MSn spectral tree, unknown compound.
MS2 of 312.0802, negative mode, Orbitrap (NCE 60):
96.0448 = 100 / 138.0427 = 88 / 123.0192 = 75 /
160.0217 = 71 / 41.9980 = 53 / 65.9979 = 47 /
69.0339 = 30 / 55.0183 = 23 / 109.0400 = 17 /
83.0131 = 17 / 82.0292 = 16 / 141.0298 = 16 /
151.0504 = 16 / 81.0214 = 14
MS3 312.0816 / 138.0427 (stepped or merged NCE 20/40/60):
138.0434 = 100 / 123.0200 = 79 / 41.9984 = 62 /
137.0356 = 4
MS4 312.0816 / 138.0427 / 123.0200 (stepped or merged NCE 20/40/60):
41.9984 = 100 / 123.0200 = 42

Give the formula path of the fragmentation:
C16H14N3O2S-, minus C10H8NS gives C6H6N2O2-, minus CH3 gives C5H3N2O2-
1. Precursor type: [M-H]-
2. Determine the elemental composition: C16H15N3O2S
3. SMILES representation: Cc1noc(C)c1C(=O)NCc1ccnc(-c2cccs2)c1
